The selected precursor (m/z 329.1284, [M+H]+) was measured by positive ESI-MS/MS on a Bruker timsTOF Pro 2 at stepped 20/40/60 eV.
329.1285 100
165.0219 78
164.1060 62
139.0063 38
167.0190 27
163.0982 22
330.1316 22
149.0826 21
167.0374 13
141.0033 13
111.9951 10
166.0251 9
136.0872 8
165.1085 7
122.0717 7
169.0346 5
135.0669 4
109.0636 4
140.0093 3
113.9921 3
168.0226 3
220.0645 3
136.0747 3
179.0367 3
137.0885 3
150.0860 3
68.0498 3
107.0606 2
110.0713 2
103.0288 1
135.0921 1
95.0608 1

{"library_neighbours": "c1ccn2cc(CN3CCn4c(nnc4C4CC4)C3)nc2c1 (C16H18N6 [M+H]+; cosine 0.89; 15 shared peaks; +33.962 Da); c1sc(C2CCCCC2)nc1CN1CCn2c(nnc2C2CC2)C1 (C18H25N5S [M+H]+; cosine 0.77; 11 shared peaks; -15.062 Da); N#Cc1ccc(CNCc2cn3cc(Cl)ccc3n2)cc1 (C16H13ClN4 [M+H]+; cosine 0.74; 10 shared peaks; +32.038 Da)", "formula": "C16H17ClN6", "name": "7-({6-chloroimidazo[1,2-a]pyridin-2-yl}methyl)-3-cyclopropyl-5H,6H,7H,8H-[1,2,4]triazolo[4,3-a]pyrazine", "smiles": "Clc1ccc2nc(CN3CCn4c(nnc4C4CC4)C3)cn2c1"}
